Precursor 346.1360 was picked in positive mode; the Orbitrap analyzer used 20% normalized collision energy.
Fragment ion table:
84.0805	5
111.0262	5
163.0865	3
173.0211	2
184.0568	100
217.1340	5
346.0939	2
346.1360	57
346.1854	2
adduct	[M+H]+
formula	C18H17F2N3O2
smiles	Cc1nn(CCNC(=O)c2c(F)cccc2F)c(C)c1-c1ccco1
